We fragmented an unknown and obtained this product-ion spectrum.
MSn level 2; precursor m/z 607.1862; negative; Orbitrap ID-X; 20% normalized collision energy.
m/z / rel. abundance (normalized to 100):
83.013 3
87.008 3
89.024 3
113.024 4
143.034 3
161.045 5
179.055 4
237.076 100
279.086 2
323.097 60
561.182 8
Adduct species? [M+HCOO]-
Assign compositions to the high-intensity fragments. 561.182 C24H33O15-; 323.097 C12H19O10-; 237.076 C12H13O5-; 161.045 C6H9O5-; 113.024 C5H5O3-
Which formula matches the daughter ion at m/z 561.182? C24H33O15-
Elemental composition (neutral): C24H34O15
Total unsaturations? 8
2D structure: COc1cc(C=CC(=O)OC2C(O)C(CO)OC2(CO)OC2OC(CO)C(O)C(O)C2O)cc(OC)c1OC
Any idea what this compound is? Glomeratose A
